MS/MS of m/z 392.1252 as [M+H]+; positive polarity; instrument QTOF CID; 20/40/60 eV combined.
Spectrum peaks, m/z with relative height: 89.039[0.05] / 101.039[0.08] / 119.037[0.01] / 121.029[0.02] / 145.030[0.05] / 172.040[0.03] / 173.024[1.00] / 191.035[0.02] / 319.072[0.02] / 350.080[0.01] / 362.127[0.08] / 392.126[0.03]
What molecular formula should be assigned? C21H17N3O5. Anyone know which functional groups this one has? amide; benzene ring. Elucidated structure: CC(C)Oc1ccc(-c2nonc2NC(=O)c2cc3ccccc3oc2=O)cc1.
